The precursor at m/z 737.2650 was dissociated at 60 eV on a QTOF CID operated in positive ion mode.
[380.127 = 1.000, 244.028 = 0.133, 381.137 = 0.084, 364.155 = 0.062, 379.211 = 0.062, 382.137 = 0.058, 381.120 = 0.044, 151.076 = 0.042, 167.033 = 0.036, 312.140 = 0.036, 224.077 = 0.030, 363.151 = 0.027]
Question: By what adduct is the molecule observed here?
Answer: [2M+Na]+
Question: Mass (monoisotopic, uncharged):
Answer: 357.1376
Question: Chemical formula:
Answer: C20H20FNO4
Question: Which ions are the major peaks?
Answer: 380.127 C20H20FNNaO4+, 151.076 C9H11O2+
Question: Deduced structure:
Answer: COc1cccc(C(=O)N2CCC(C(=O)O)(c3ccccc3)CC2)c1F
